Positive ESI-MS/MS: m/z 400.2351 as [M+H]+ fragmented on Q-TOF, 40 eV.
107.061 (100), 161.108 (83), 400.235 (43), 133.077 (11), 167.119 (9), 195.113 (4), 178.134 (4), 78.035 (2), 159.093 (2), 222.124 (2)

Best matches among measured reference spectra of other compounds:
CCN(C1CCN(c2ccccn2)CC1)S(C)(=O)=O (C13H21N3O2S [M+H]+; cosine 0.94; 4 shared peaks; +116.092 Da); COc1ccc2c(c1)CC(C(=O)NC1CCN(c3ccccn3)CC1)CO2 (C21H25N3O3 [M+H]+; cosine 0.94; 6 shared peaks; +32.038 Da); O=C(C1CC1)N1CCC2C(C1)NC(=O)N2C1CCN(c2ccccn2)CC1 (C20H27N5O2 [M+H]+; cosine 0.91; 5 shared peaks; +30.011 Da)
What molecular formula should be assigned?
C21H29N5O3
Suggested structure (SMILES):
CC1CCCCC12NC(=O)N(CC(=O)NC1CCN(c3ccccn3)CC1)C2=O
